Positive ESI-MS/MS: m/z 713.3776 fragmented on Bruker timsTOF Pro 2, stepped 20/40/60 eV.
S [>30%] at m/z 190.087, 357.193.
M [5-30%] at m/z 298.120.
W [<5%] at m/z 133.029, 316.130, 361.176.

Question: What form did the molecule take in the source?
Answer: [2M+H]+
Question: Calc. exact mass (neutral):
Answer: 356.1848
Question: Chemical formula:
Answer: C19H24N4O3
Question: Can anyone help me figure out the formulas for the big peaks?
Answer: 357.193 C19H25N4O3+, 298.120 C16H16N3O3+, 190.087 C11H12NO2+
Question: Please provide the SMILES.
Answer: CCN(C)C(=O)c1cccc(C(=O)N2CCC(c3nc(C)no3)CC2)c1
